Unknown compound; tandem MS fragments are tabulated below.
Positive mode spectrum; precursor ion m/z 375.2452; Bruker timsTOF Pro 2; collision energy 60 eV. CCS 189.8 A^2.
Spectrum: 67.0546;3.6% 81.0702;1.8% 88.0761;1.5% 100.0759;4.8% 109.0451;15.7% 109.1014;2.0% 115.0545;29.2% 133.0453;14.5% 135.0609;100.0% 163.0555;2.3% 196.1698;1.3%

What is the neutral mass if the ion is [M+H]+? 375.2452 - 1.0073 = 374.2379 Da.
Formula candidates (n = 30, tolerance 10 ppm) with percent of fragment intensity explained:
C22H31FN2O2 +2.6 ppm, 100%
C15H28F2N8O +6.7 ppm, 74%
C17H29F3N6 -7.1 ppm, 70%
C27H31F -8.2 ppm, 94%
C18H27FN8 +9.8 ppm, 94%
C22H31FN2O2 explains m/z 100.0759 as C5H10NO+, a fragment for which C27H31F has no subformula.
In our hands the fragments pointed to C22H31FN2O2: +2.6 ppm, RDBE 8.
Here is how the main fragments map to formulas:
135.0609 C9H8F+, loss of C13H24N2O2
133.0453 C9H6F+, loss of C13H26N2O2
115.0545 C9H7+, loss of C13H25FN2O2
109.0451 C7H6F+, loss of C15H26N2O2; fluorobenzyl
100.0759 C5H10NO+, loss of C17H22FNO; methylene-morpholinium
67.0546 C5H7+, loss of C17H25FN2O2
Candidate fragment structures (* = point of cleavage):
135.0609 *C1(c2cccc(F)c2)CC1
133.0453 *C1(c2cccc(F)c2)CC1
115.0545 *c1cccc(C2(*)CC2)c1
100.0759 *CN1CCOCC1
Record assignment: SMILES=O=C(NCC1(CN2CCOCC2)CCCCC1)C1(c2cccc(F)c2)CC1; formula=C22H31FN2O2
